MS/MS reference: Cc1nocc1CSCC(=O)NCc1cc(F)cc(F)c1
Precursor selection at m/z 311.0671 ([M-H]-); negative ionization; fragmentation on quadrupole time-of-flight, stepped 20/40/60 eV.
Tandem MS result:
216.0303[100]
236.0530[77]
184.0579[51]
113.0208[37]
101.0069[23]
93.0147[22]
311.0673[11]
182.0425[7]
277.0796[5]
138.0158[5]
73.0101[4]
109.0164[4]
108.0460[4]
224.0534[3]
84.9755[3]
142.0474[3]
127.0370[3]
155.0317[3]
270.0415[2]
CCS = 178.2
